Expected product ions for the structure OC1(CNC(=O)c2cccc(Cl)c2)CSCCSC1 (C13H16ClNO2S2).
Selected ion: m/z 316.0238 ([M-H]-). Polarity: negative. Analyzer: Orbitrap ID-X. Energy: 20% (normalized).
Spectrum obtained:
Tall [30-100%]: 256.019; 316.023. Medium [5-30%]: 58.995; 208.016; 210.032; 238.009; 298.012.
